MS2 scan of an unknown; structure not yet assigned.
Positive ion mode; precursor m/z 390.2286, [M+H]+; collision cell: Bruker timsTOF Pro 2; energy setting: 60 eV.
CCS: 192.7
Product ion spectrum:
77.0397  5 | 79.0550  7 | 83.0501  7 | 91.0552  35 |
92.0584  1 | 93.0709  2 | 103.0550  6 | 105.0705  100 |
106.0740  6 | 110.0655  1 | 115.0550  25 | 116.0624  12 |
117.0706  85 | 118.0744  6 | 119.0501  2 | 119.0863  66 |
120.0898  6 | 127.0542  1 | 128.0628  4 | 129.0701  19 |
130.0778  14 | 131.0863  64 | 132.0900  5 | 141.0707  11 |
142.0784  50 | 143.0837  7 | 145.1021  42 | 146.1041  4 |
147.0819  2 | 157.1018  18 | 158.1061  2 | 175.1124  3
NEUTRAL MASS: 389.2202
PRECURSOR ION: C22H32NO5+
FRAGMENTS: 145.1021 C11H13+, 142.0784 C11H10+, 131.0863 C10H11+, 119.0863 C9H11+, 117.0706 C9H9+, 115.0550 C9H7+, 105.0705 C8H9+, 91.0552 C7H7+
FORMULA: C22H31NO5
RDBE: 8
GROUPS: carboxylic acid; amide; benzene ring
SMILES: c1ccc(C2(C(=O)NCC(CC3CCOCC3)C(=O)O)CCOCC2)c(C)c1
